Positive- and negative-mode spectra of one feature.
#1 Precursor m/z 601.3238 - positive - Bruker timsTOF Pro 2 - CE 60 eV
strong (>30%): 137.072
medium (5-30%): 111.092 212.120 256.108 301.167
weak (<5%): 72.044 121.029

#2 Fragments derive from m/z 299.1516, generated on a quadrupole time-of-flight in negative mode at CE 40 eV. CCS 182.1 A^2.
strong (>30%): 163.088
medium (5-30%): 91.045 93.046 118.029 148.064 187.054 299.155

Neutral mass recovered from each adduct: 300.1583 from 601.3238 as [2M+H]+; 300.1589 from 299.1516 as [M-H]-.
FORMULA: C16H20N4O2
FRAGMENTS: from the [M-H]- precursor, 163.088 C9H11N2O-; 148.064 C8H8N2O-; 118.029 C7H4NO-; 93.046 C5H5N2-
SMILES: Cc1nn(C)c(C)c1C(=O)Nc1ccc(C(=O)N(C)C)cc1
